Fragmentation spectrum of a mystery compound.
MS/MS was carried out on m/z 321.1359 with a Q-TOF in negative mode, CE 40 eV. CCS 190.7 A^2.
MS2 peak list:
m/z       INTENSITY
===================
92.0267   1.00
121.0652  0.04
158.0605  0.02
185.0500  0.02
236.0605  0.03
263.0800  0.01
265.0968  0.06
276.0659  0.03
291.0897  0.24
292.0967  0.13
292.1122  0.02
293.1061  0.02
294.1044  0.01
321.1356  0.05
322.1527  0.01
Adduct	[M-H]-
Neutral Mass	322.1430
Precursor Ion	C18H17N4O2-
Fragments	292.0967 C16H12N4O2-, 291.0897 C16H11N4O2-, 121.0652 C8H9O-
Formula	C18H18N4O2
Rdbe	12
Groups	amide, benzene ring
Smiles	CCOc1cccc(C(=O)Nc2cccc(-c3ncn(C)n3)c2)c1
